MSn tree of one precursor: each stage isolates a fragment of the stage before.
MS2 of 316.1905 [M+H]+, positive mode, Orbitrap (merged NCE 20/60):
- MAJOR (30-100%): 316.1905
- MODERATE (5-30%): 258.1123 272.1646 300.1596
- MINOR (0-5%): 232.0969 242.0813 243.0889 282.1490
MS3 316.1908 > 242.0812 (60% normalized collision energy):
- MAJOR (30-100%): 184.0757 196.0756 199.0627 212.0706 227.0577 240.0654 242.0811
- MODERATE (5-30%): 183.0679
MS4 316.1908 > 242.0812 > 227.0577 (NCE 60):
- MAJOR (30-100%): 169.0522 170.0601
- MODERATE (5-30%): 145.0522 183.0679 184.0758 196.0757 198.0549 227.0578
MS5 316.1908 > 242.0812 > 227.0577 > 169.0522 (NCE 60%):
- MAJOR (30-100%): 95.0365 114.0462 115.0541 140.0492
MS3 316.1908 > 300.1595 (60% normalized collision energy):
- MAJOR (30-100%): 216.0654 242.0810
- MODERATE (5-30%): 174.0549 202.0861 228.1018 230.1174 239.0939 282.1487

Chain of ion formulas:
C19H26NO3+ -(C5H14)-> C14H12NO3+ -(CH3)-> C13H9NO3+ -(C2H2O2)-> C11H7NO+
C19H26NO3+ -(CH4)-> C18H22NO3+
Formula	C19H25NO3
Smiles	COc1cc2c(cc1OC)C1=CC(=O)C(CC(C)C)CN1CC2
